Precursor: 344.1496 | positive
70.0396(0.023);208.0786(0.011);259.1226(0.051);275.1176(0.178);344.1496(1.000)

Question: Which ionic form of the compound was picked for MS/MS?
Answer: [M+H]+
Question: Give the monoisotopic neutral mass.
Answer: 343.1433
Question: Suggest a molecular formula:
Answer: C20H17N5O
Question: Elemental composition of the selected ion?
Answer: C20H18N5O+
Question: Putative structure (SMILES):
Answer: CCc1ccc(-c2cc(C(=O)Nn3cnnc3)c3ccccc3n2)cc1
Question: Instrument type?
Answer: Orbitrap ID-X
Question: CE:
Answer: NCE 15%
